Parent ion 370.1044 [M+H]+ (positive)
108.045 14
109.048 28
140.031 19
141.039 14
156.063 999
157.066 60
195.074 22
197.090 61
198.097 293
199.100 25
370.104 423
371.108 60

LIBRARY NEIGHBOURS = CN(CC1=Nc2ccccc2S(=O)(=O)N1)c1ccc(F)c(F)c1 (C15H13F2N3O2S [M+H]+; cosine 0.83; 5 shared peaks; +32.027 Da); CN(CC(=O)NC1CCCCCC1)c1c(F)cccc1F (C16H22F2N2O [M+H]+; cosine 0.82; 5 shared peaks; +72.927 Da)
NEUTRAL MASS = 369.0959
CANDIDATE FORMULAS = C13H18F3N3O4S (+0.3 ppm), C14H22F2NO4PS (-1.1 ppm), C9H23ClF2N5O2PS (+1.2 ppm), C16H17F2N3O3S (+3.4 ppm), C10H20Cl2F3N5O2 (+6.8 ppm); 120 CHNOPSFCl formulas within 10 ppm
FORMULA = C16H17F2N3O3S
FRAGMENTS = 197.090 C10H11F2N2+, 156.063 C8H8F2N+
GROUPS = methoxy; aniline nitrogen; sulfonamide; benzene ring; pyridine; piperazine; aryl fluoride
SMILES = COc1ccc(S(=O)(=O)N2CCN(c3cc(F)ccc3F)CC2)cn1
INSTRUMENT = Bruker timsTOF Pro 2
COLLISION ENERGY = stepped 20/40/60 eV
